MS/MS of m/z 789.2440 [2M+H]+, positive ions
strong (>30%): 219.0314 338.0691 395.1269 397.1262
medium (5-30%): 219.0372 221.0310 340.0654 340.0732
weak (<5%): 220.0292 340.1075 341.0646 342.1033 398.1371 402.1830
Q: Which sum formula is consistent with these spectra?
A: C21H19ClN4O2
Q: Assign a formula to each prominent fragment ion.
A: 395.1269 C21H20ClN4O2+, 338.0691 C18H13ClN3O2+, 219.0314 C11H8ClN2O+
Q: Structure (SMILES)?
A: Cc1c(C(=O)Nc2ccc(C(=O)NC3CC3)cc2)cnn1-c1ccccc1Cl
Q: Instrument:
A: Bruker timsTOF Pro 2
Q: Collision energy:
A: stepped 20/40/60 eV
Q: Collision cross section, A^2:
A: 288.0
